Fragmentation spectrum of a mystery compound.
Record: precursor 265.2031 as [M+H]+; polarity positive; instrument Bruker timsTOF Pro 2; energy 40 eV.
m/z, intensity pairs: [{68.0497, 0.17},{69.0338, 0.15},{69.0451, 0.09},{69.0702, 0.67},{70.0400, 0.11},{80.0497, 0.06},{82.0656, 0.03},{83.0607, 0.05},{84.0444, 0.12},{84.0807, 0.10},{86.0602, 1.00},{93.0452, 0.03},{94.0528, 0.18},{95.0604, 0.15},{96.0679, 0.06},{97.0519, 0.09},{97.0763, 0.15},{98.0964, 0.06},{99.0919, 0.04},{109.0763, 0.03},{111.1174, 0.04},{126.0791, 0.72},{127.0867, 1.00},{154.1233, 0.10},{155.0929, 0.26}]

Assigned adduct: [M+H]+. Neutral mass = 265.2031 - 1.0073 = 264.1958 Da.
Considering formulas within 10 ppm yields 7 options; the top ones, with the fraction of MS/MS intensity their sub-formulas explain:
C11H25FN4O2 -1.3 ppm, 36%
C14H24N4O +3.1 ppm, 98%
C12H29N2O2P -3.2 ppm, 35%
C11H28N4OS -9.7 ppm, 35%
Consensus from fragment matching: C14H24N4O (+3.1 ppm error, RDBE 5).
Breaking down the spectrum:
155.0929 C6H11N4O+, loss of C8H14
94.0528 C5H6N2+, loss of C9H19N2O
86.0602 C4H8NO+, loss of C10H17N3
84.0444 C4H6NO+, loss of C10H19N3
69.0702 C5H9+, loss of C9H16N4O
69.0338 C4H5O+, loss of C10H20N4
68.0497 C4H6N+, loss of C10H19N3O
Likely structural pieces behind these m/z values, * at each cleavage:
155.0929 *NC1COCC1n1ccnn1
86.0602 *NC1COCC1*
84.0444 *NC1COCC1*
69.0338 *C1COCC1*
So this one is (3R,4S)-N-(3,3-dimethylcyclohexyl)-4-(1H-1,2,3-triazol-1-yl)oxolan-3-amine, C14H24N4O, with SMILES CC1(C)CCCC(NC2COCC2n2ccnn2)C1.
